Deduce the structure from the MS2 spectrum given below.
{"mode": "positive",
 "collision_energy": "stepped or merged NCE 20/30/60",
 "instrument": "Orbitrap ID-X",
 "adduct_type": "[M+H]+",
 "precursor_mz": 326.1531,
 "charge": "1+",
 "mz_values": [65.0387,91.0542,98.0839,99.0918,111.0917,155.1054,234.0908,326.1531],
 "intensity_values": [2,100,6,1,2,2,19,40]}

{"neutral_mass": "325.1460", "precursor_ion": "C15H24N3O3S+", "fragments": "234.0908 C8H16N3O3S+, 98.0839 C5H10N2+, 91.0542 C7H7+", "neutral_losses": "C7H8 (toluene) to 234.0908", "diagnostic_ions": "91.0542 = benzyl/tropylium", "formula": "C15H23N3O3S", "rdbe": "6", "groups": "amide, tertiary amine, sulfonamide, benzene ring, piperazine", "smiles": "CN1CCN(C(=O)CN(Cc2ccccc2)S(C)(=O)=O)CC1", "name": "N-benzyl-N-[2-(4-methylpiperazin-1-yl)-2-oxoethyl]methanesulfonamide"}
